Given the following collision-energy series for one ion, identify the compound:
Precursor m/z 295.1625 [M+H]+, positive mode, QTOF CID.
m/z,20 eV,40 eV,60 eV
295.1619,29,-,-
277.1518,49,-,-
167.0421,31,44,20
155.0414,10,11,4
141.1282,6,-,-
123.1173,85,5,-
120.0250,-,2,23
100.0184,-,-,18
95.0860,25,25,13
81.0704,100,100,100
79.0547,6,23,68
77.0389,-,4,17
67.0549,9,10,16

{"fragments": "277.1518 C16H19F2N2+; 167.0421 C8H5F2N2+; 155.0414 C7H5F2N2+; 123.1173 C9H15+; 100.0184 C7H2N+; 95.0860 C7H11+; 81.0704 C6H9+; 79.0547 C6H7+", "formula": "C16H20F2N2O", "smiles": "C1CCCCC1(CCO)CNc1c(F)cc(C#N)cc1F"}
